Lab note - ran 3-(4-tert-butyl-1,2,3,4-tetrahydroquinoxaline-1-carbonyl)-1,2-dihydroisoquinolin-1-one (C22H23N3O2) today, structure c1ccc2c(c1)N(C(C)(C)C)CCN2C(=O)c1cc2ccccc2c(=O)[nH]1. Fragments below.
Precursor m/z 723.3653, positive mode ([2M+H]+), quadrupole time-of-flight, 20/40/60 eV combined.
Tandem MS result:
>30%: 306.123 [C18H16N3O2+], 362.185 [C22H24N3O2+]
5-30%: 172.038 [C10H6NO2+], 271.112
<5%: 144.043 [C9H6NO+]
CCS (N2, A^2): 275.5
